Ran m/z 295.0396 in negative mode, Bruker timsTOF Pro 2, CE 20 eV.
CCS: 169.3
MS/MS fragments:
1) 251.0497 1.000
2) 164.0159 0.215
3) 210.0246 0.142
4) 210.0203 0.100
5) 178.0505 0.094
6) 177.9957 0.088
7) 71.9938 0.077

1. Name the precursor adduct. [M-H]-
2. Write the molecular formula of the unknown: C12H12N2O5S
3. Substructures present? carboxylic acid, amide, methoxy, furan, thiazole
4. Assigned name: 2-({[5-(methoxymethyl)furan-2-yl]formamido}methyl)-1,3-thiazole-4-carboxylic acid
5. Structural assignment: COCc1ccc(C(=O)NCc2nc(C(=O)O)cs2)o1
